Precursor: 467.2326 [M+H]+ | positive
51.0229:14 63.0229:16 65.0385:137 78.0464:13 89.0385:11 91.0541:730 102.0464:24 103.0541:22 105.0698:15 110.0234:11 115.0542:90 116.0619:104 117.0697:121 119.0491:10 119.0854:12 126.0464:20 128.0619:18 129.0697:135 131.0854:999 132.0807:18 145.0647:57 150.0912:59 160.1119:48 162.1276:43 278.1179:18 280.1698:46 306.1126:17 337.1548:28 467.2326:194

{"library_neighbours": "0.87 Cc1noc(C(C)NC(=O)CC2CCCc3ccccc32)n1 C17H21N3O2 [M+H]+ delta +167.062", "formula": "C30H30N2O3", "diagnostic_ions": "91.0541 = benzyl/tropylium", "smiles": "CN(C(=O)C1C2C3C=CC(C4C(=O)N(Cc5ccccc5)C(=O)C34)C12)C1CC(c2ccccc2)C1", "instrument": "Orbitrap ID-X, MSn scans merged into one pseudo-MS2", "collision_energy": "stepped or merged NCE 20/30/40/60"}
